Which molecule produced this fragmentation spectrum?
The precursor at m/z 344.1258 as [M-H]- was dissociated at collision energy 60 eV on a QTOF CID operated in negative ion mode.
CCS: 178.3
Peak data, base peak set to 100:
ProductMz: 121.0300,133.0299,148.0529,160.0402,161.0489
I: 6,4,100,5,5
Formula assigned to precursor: C17H18N3O5-
Which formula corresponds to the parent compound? C17H19N3O5
Anyone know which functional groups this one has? carboxylic acid; amide; benzene ring; pyrazole
Q: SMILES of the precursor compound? CCOc1ccc2c(c1)CC(C(=O)Nc1ccn(CC(=O)O)n1)CO2
